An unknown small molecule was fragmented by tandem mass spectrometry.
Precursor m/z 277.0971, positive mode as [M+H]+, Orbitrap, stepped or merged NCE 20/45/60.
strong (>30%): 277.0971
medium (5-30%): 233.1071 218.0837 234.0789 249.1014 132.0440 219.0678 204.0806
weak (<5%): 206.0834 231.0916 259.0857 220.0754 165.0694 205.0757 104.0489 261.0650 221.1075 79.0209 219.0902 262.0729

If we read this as [M+H]+, the neutral should be 277.0971 - 1.0073 = 276.0898 Da.
5 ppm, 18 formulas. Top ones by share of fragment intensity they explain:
C17H12N2O2 -0.2 ppm, 97%
C9H13F5N2O2 +0.4 ppm, 88%
C8H14FN6O2P -0.6 ppm, 97%
C7H10F2N8O2 +1.3 ppm, 99%
C9H16N4O4S +2.2 ppm, 93%
Tie-break: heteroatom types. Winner C17H12N2O2 (-0.2 ppm, RDBE 13); runner-up C7H10F2N8O2 needs more element kinds.
Reading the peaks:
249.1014 C16H13N2O+, loss of carbon monoxide (CO)
234.0789 C15H10N2O+, loss of C2H3O
233.1071 C16H13N2+, loss of CO2
218.0837 C15H10N2+, loss of C2H3O2
132.0440 C8H6NO+, loss of C9H7NO
Assign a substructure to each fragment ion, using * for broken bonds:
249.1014 *N=c1ccccc1=C(*)c1c(O)n(C)c2ccccc12
132.0440 *C1=c2ccccc2=NC1=O
Record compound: Meisoindigo [C17H12N2O2] Cn1c(O)c(C2=c3ccccc3=NC2=O)c2ccccc21
Identify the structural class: Indoles and derivatives / N-alkylindoles
